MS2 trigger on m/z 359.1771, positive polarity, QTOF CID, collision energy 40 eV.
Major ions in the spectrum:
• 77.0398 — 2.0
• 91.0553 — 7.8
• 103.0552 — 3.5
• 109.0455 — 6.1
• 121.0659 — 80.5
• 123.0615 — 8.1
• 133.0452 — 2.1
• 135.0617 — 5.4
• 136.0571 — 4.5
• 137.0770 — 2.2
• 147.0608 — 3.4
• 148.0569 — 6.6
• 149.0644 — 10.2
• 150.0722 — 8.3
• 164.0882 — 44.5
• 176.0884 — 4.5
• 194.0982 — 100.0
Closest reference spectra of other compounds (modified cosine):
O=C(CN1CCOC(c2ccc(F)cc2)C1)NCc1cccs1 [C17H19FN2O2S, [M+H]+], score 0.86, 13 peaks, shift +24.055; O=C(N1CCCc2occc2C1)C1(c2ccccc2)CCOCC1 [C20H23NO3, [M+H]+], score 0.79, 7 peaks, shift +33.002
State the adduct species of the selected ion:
[M+H]+
What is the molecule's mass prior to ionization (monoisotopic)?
358.1693
Formulas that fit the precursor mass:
C21H27O3P (+0.1 ppm), C20H23FN2O3 (+1.5 ppm), C17H27FN2O3S (-7.9 ppm); 67 CHNOPSFCl formulas within 10 ppm
What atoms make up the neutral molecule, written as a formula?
C20H23FN2O3
Candidate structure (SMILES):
COc1cccc(CNC(=O)CN2CCOC(c3cccc(F)c3)C2)c1
